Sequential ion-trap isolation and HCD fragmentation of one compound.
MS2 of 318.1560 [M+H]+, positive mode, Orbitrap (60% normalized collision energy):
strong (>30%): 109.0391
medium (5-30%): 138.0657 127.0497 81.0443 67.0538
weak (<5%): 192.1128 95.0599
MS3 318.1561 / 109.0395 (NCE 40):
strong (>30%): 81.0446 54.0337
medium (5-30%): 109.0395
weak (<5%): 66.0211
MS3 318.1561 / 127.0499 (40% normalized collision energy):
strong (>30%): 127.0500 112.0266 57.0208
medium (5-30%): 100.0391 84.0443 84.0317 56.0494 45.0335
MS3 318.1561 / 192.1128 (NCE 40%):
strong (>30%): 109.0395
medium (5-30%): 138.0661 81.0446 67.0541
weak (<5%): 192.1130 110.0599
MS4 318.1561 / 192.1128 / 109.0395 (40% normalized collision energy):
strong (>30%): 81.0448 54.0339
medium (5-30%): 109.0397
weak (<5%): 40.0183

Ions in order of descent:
C15H20N5O3+, minus C10H15N3O2 gives C5H5N2O+
C15H20N5O3+, minus C10H13N3O gives C5H7N2O2+
C15H20N5O3+, minus C5H6N2O2 gives C10H14N3O+, minus C5H9N gives C5H5N2O+
FORMULA: C15H19N5O3
SMILES: COc1cnc(OC2CCN(C(=O)c3cncn3C)CC2)nc1
NAME: 5-methoxy-2-{[1-(1-methyl-1H-imidazole-5-carbonyl)piperidin-4-yl]oxy}pyrimidine
